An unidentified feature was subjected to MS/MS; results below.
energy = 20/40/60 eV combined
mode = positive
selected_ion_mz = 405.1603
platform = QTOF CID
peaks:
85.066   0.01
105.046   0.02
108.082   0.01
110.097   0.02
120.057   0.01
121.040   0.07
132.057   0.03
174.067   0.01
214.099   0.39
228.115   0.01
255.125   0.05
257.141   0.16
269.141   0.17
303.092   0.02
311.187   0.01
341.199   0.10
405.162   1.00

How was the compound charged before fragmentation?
[M+H]+
Neutral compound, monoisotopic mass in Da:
404.1518
Fragment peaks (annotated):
257.141 C14H17N4O+; 255.125 C14H15N4O+; 214.099 C12H12N3O+; 132.057 C7H6N3+
Molecular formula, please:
C19H24N4O4S
Count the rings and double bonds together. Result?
10
Best-matching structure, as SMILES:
O=S(=O)(C1CCOCC1)N1CC2CCCC2(c2nc(-c3cccnc3)no2)C1
